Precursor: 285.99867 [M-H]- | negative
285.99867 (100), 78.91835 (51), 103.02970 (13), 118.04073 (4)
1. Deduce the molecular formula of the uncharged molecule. C13H10BrN3
2. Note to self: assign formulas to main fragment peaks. 118.04073 C6H4N3-, 103.02970 C6H3N2-, 78.91835 Br-
3. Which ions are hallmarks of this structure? 78.91835 = bromide
4. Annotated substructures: nitrile, benzene ring, pyridine, aryl bromide
5. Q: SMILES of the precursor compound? N#Cc1ccc(NCc2cccc(Br)c2)cn1
6. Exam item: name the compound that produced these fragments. 5-[(3-Bromophenyl)methylamino]pyridine-2-carbonitrile
7. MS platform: Orbitrap ID-X
8. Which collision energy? 20% (normalized)
